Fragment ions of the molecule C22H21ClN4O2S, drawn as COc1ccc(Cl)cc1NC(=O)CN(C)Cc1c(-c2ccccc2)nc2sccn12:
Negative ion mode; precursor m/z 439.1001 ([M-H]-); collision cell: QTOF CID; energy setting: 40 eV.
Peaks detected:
m/z (Th),Int.,Ion
97.994,8,
110.007,6,
140.999,100,
156.021,19,C7H7ClNO-
167.986,34,C7H3ClNO2-
198.025,14,C11H6N2S-
213.049,71,C12H9N2S-
282.068,10,
